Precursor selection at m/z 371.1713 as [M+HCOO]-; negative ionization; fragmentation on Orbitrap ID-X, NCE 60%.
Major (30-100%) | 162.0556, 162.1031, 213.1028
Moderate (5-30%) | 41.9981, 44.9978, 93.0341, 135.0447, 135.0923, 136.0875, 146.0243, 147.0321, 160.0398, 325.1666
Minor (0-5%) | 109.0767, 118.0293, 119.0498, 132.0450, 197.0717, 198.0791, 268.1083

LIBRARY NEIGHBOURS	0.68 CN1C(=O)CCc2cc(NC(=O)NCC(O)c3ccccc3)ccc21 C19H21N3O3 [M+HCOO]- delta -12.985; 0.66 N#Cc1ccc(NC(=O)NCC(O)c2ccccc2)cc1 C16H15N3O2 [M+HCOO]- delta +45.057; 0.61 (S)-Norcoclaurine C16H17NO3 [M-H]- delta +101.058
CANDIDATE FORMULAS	C17H26O6 (+0.5 ppm), C18H30OS2 (-2.2 ppm), C18H22N4O2 (-3.6 ppm), C11H27N4O5P (+3.7 ppm); 18 CHNOPSFCl formulas within 5 ppm
FORMULA	C18H22N4O2
FRAGMENTS	162.1031 C9H12N3-, 162.0556 C9H8NO2-, 136.0875 C7H10N3-
SMILES	c1c(O)cccc1C(=O)N1CCN(c2ccnc(C(C)C)n2)CC1
